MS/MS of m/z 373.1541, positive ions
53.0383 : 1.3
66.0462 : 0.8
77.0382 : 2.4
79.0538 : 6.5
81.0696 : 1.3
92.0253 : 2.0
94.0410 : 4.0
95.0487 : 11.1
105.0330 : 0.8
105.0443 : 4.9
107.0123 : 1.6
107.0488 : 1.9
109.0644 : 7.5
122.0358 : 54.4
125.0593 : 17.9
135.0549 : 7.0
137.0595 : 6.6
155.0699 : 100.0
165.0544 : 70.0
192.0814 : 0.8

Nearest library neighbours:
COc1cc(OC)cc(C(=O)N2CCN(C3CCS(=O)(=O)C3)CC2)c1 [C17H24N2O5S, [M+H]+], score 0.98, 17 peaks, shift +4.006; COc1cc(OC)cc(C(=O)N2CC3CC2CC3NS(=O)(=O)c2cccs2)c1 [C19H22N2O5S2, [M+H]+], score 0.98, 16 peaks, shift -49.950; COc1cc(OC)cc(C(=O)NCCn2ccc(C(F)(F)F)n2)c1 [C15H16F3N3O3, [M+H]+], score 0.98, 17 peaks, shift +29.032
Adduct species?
[M+H]+
What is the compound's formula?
C20H21FN2O4
Give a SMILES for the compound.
COc1cc(OC)cc(C(=O)NCC2CC(=O)N(c3ccc(F)cc3)C2)c1
Which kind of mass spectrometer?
Orbitrap ID-X
Collision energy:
NCE 60
